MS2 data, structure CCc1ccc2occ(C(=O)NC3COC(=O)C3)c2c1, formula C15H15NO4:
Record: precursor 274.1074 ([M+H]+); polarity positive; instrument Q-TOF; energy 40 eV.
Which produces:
moderate (5-30%)	91.0551 [C7H7+] / 119.0499 [C8H7O+] / 119.0861 [C9H11+] / 172.0764 [C11H10NO+]
intense (above 30% of base peak)	85.0294 [C4H5O2+] / 159.0813 / 173.0607 [C11H9O2+] / 186.0918 [C12H12NO+]
